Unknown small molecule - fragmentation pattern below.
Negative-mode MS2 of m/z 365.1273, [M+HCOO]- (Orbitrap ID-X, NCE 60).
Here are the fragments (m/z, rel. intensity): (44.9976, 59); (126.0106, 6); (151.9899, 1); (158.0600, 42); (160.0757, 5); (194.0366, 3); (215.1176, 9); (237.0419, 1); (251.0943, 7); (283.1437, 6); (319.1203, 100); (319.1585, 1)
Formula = C17H21ClN2O2
Smiles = N(C(=O)C1CC1)c1ccc(Cl)c(C(=O)NC2CCCCC2)c1
